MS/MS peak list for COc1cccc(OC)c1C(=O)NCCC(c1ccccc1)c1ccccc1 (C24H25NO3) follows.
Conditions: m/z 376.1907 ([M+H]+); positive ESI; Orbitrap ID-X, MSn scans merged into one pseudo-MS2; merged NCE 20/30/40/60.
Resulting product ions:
51.023   10
55.018   13 C3H3O+
75.023   4 C6H3+
77.038   6 C6H5+
79.018   6
92.026   6 C6H4O+
95.049   3 C6H7O+
107.013   69
122.036   35 C7H6O2+
150.031   26 C8H6O3+
165.055   100 C9H9O3+
376.190   12 C24H26NO3+
